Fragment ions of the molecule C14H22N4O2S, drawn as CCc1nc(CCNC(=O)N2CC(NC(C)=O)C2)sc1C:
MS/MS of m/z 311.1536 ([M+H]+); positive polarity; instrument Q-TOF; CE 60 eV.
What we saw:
mz,intensity
85.0115,13
97.0116,6
101.0424,6
112.0222,3
115.0875,2
126.0379,42
138.0379,15
139.0459,77
141.0617,100
154.0695,95
197.0755,7
